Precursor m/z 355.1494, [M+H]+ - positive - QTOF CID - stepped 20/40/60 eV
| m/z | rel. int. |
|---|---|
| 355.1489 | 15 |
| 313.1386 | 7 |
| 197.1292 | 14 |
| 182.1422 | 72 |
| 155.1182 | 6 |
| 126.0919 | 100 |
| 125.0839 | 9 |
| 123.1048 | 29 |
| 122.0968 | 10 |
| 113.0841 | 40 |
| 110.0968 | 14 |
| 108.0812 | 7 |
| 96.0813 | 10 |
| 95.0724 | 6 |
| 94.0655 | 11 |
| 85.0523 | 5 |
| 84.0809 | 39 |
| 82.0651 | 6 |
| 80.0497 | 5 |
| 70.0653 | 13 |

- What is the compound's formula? C17H23FN2O3S
- Annotated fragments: 182.1422 C10H18N2O+; 126.0919 C7H12NO+; 123.1048 C8H13N+; 113.0841 C6H11NO+; 110.0968 C7H12N+; 94.0655 C6H8N+; 84.0809 C5H10N+; 70.0653 C4H8N+
- Top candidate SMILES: CC(=O)N(CC1CCCN1S(=O)(=O)c1ccc(C)cc1F)C1CC1
